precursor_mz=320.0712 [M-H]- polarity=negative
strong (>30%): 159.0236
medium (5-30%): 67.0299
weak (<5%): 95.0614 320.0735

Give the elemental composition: C14H15N3O4S. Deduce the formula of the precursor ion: C14H14N3O4S-. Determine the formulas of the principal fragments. 159.0236 C5H7N2O2S-; 67.0299 C3H3N2-. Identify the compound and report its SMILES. CCn1nccc1S(=O)(=O)N1c2ccccc2CC1C(=O)O. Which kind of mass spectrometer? Orbitrap ID-X. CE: 20% (normalized).
